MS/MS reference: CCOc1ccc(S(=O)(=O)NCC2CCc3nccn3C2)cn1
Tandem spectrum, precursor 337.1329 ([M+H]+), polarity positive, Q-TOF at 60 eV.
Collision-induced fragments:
77.0383;4|81.0446;12 "C4H5N2+"|82.0525;14 "C4H6N2+"|95.0603;30 "C5H7N2+"|96.0680;15 "C5H8N2+"|106.0527;4 "C6H6N2+"|107.0366;3|107.0604;11 "C6H7N2+"|109.0760;2 "C6H9N2+"|119.0604;6 "C7H7N2+"|121.0763;100 "C7H9N2+"|122.0721;4 "C6H8N3+"|133.0764;4 "C8H9N2+"|135.0923;4 "C8H11N2+"
